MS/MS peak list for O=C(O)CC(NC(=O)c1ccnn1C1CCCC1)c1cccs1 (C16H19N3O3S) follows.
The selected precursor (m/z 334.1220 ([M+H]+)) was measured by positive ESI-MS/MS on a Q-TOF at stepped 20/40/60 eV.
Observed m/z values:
large (>30%) | 95.0244 / 112.0509 / 113.0060 / 155.0166
medium (5-30%) | 85.0110 / 334.1221
small (<5%) | 111.0266 / 115.0020 / 137.0058 / 157.0137 / 182.0565 / 206.0380
CCS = 180.2
